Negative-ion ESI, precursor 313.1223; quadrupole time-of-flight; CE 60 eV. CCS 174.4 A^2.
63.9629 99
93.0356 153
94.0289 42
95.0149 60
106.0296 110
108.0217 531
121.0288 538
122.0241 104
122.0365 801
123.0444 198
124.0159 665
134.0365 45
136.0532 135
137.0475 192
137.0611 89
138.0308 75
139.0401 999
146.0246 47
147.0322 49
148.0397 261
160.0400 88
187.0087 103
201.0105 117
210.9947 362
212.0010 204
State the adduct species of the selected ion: [M-H]-
What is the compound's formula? C14H22N2O4S
What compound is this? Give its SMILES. COc1cc(OC)cc(S(=O)(=O)NC2CCCNC2C)c1
